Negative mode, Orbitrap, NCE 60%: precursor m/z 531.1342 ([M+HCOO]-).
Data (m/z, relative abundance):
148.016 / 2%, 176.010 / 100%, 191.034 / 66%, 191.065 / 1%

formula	C21H26O13
smiles	OC1C(Oc2cc3oc(=O)ccc3cc2OC)OC(COC2OCC(O)C(O)C2O)C(O)C1O
name	Fabiatrin
